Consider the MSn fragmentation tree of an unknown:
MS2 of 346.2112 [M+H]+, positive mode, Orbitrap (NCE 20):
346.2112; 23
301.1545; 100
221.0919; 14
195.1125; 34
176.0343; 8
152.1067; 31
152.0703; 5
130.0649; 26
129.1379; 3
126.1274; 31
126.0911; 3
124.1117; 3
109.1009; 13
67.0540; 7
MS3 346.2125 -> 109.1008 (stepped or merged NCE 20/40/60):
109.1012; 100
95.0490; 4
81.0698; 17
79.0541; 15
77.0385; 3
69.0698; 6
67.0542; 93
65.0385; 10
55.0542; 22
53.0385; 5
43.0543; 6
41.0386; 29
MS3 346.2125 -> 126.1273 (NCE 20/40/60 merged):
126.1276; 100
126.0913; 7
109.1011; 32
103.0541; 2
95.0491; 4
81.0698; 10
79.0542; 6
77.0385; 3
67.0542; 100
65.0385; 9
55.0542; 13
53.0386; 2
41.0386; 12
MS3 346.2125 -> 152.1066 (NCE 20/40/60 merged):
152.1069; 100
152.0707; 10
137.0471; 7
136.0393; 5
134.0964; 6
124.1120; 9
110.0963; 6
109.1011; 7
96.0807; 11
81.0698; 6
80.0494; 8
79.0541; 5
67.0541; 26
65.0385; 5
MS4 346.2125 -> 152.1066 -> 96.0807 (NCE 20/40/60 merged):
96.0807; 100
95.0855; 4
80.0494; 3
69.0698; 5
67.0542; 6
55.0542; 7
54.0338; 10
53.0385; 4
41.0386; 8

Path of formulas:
C19H28N3O3+ -(C11H15N3O3)-> C8H13+
C19H28N3O3+ -(C11H12N2O3)-> C8H16N+
C19H28N3O3+ -(C10H14N2O2)-> C9H14NO+ -(C3H4O)-> C6H10N+
1. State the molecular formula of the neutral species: C19H27N3O3
2. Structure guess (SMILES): COc1ccc(C(=O)N(C)C)cc1NC(=O)N1CCCC1C1CCC1
